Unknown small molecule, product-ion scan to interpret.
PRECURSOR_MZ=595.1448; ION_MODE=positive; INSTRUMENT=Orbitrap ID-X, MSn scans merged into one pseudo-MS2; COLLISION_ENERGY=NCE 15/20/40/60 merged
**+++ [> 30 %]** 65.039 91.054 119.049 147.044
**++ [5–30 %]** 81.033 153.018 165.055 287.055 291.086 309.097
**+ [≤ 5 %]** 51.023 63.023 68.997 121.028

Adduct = [M+H]+
Neutral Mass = 594.1373
Precursor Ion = C30H27O13+
Fragments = 287.055 C15H11O6+, 147.044 C9H7O2+, 119.049 C8H7O+, 91.054 C7H7+, 65.039 C5H5+
Diagnostic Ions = 153.018 = flavonoid A-ring RDA ion (1,3A+), 147.044 = coumaroyl acylium, 91.054 = benzyl/tropylium
Formula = C30H26O13
Rdbe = 18
Class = Phenylpropanoids and polyketides > Flavonoids > Flavonoid glycosides
Np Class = Shikimates and Phenylpropanoids / Flavonoids / Flavonols
Groups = ester; phenol; alcohol; glycoside; benzene ring
Smiles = c1cc(C=CC(=O)OCC2OC(Oc3c(-c4ccc(O)cc4)oc4cc(O)cc(O)c4c3=O)C(O)C(O)C2O)ccc1O
Name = Tiliroside
